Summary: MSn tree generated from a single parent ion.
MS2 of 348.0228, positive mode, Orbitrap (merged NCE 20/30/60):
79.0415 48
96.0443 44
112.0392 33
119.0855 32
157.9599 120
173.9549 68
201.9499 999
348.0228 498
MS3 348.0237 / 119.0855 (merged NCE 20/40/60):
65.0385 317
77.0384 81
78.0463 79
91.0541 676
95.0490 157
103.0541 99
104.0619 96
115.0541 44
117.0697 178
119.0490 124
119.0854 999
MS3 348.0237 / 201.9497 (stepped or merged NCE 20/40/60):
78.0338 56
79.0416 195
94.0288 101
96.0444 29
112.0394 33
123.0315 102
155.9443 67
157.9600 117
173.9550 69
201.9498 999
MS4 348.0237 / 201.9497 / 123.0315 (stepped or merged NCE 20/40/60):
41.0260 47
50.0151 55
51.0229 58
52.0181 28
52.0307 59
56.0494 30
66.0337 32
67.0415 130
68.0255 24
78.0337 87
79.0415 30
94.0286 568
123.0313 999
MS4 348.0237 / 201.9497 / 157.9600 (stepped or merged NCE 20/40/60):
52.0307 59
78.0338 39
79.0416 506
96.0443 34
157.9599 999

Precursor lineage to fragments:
C16H15BrNO3+, minus C7H4BrNO3 gives C9H11+
C16H15BrNO3+, minus C10H10O gives C6H5BrNO2+, minus Br gives C6H5NO2+
C16H15BrNO3+, minus C10H10O gives C6H5BrNO2+, minus CO2 gives C5H5BrN+
{"adduct": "[M+H]+", "formula": "C16H14BrNO3", "smiles": "Cc1ccc(C(=O)C(C)OC(=O)c2ccc(Br)cn2)cc1"}
